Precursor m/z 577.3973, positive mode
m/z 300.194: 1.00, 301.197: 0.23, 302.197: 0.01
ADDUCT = [2M+Na]+
FORMULA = C17H27NO2
INSTRUMENT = Bruker timsTOF Pro 2
COLLISION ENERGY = 40 eV
CCS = 256.5
